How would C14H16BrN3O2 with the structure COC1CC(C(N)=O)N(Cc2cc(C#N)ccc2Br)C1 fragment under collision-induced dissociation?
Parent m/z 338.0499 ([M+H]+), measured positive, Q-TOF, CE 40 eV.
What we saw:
193.9609 100
261.0028 44
293.0286 9
115.0423 3
